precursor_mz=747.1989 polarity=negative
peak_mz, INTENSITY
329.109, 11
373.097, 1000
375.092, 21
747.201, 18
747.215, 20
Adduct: [2M-H]-
Formula: C19H19ClN2O4
Instrument: Bruker timsTOF Pro 2
Collision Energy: 20 eV
Ccs: 268.8
